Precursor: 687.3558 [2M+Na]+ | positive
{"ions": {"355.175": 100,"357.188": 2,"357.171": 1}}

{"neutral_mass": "332.1848", "formula": "C17H24N4O3", "instrument": "Bruker timsTOF Pro 2", "collision_energy": "20 eV", "ccs": "268.5"}
